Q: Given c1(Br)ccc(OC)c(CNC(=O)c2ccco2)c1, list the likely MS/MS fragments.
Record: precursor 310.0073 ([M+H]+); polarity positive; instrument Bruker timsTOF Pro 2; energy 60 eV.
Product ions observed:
```
168.965 <916>
142.950 <26>
95.013 <127>
92.062 <28>
90.047 <999>
89.039 <795>
```
